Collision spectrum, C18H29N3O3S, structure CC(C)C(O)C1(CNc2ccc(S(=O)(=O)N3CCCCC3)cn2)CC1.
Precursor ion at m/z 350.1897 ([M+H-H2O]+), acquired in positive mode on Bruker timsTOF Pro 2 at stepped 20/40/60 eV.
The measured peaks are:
78.034, 0.022
79.055, 0.024
81.071, 0.029
84.081, 0.146
109.102, 0.040
123.055, 0.022
131.062, 0.023
132.069, 0.035
133.076, 0.052
149.072, 0.046
163.086, 0.037
197.039, 0.042
219.149, 0.082
242.096, 0.029
254.096, 0.065
350.190, 1.000
CCS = 185.3
